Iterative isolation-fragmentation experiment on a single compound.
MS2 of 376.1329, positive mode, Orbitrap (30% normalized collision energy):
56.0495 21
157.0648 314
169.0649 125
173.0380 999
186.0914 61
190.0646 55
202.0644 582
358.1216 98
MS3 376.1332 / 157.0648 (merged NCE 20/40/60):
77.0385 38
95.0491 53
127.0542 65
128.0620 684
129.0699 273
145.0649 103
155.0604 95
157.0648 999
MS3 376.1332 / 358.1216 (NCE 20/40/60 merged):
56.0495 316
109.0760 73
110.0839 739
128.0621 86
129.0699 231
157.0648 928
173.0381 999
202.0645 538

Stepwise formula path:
C18H22N3O4S+, minus C7H13N3O3S gives C11H9O+
C18H22N3O4S+, minus H2O gives C18H20N3O3S+
- Which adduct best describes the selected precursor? [M+H]+
- Which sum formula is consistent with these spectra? C18H21N3O4S
- Compound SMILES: Cc1nn(C)c(C)c1S(=O)(=O)N1CCC2(CC1)OC(=O)c1ccccc12
